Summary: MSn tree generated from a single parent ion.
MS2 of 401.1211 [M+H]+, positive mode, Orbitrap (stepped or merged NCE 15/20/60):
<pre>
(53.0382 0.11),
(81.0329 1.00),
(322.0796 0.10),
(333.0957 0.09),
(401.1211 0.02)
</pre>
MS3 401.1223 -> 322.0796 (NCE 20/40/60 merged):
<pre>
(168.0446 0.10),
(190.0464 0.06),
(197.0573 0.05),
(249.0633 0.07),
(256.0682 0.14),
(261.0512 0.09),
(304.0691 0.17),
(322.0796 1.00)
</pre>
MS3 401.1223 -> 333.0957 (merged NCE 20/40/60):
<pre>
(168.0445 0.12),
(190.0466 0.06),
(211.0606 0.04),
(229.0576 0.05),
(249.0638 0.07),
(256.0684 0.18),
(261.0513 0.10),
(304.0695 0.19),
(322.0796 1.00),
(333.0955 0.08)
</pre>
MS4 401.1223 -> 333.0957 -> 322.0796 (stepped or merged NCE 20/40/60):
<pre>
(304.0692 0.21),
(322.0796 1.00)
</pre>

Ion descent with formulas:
C20H16F3N4O2+ -(C4H4O)-> C16H12F3N4O+
formula	C20H15F3N4O2
smiles	O=C(NCc1ccco1)c1cc2nc(-c3ccc(C)cc3)cc(C(F)(F)F)n2n1
name	N-(furan-2-ylmethyl)-5-(4-methylphenyl)-7-(trifluoromethyl)pyrazolo[1,5-a]pyrimidine-2-carboxamide
